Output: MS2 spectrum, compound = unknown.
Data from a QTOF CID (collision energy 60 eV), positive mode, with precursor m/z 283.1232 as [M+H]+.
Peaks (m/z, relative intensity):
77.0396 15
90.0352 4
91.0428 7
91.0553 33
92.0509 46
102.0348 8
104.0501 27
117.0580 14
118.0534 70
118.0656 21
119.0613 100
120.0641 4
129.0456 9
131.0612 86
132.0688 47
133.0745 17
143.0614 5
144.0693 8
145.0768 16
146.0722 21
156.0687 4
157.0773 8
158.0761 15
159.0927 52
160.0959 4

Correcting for [M+H]+, the parent compound comes out at 283.1232 - 1.0073 = 282.1159 Da.
Considering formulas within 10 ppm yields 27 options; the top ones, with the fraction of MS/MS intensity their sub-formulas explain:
C7H13F3N8O -1.8 ppm, 100%
C10H12F2N8 +2.2 ppm, 99%
C12H18N4O2S +3.1 ppm, 100%
C14H16F2N2O2 -7.3 ppm, 99%
On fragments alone C12H18N4O2S and C7H13F3N8O are a draw. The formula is C12H18N4O2S (+3.1 ppm, RDBE 6).
Key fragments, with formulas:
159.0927 C10H11N2+, loss of C2H8N2O2S
132.0688 C8H8N2+, loss of C4H11N2O2S
131.0612 C8H7N2+, loss of C4H12N2O2S
119.0613 C7H7N2+, loss of C5H12N2O2S
118.0534 C7H6N2+, loss of C5H13N2O2S
Candidate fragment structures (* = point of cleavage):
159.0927 *Cc1nc2ccccc2n1CC
119.0613 *c1nc2ccccc2n1*
118.0534 *c1nc2ccccc2n1*
With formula C12H18N4O2S, the structure that explains the spectrum is CCn1c(CNS(=O)(=O)N(C)C)nc2ccccc21.
